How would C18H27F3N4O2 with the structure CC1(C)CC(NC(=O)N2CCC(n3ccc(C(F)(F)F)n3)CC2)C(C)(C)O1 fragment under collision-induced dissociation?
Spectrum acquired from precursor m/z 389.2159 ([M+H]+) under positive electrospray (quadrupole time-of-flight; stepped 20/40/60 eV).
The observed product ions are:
109.1018,12 C8H13+;137.0330,10 C4H4F3N2+;220.1064,7 C9H13F3N3+;246.0858,51 C10H11F3N3O+;263.1122,9 C10H14F3N4O+;315.1438,12 C14H18F3N4O+;371.2055,13 C18H26F3N4O+;389.2162,100 C18H28F3N4O2+
Collision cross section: 184.0
